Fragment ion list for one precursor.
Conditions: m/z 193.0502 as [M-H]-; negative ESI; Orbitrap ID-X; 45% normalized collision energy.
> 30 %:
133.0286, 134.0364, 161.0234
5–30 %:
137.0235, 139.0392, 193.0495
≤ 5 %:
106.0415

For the [M-H]- case the neutral comes to 193.0502 + 1.0073 = 194.0575 Da.
4 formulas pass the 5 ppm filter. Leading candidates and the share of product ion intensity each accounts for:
C8H12F2OS -1.1 ppm, 36%
C5H11ClN4O2 +2.2 ppm, 0%
C10H10O4 -2.2 ppm, 100%
C11H11FS +4.8 ppm, 0%
m/z 134.0364 fits C8H6O2- from C10H10O4 but has no sub-formula in C8H12F2OS.
C10H10O4 accounts for the largest share of fragment intensity and is selected (-2.2 ppm, RDBE 6).
Fragment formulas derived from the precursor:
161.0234 C9H5O3-, loss of methanol (CH4O)
134.0364 C8H6O2-, loss of C2H3O2
133.0286 C8H5O2-, loss of C2H4O2
106.0415 C7H6O-, loss of C3H3O3
Here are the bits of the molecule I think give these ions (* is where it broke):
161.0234 *C(=O)C=Cc1ccc(O)c(O)c1
134.0364 *C=Cc1ccc(O)c(O)c1
133.0286 *C=Cc1ccc(O)c(O)c1
Predicted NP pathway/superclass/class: Shikimates and Phenylpropanoids > Phenylpropanoids (C6-C3) > Cinnamic acids and derivatives
Where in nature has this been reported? Actaea racemosa, Phellodendron chinense, among others
Compound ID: Methyl caffeate; molecular formula C10H10O4; SMILES COC(=O)C=Cc1ccc(O)c(O)c1
